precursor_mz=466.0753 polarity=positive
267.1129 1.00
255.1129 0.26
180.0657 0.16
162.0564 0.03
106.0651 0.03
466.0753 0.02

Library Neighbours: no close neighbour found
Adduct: [M+H]+
Formula: C23H20BrN3O3
Precursor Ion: C23H21BrN3O3+
Smiles: O=C(NCc1ccc(NC(=O)c2cc3c([nH]c2=O)CCC3)cc1)c1ccc(Br)cc1
Instrument: Orbitrap ID-X
Collision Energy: NCE 15%
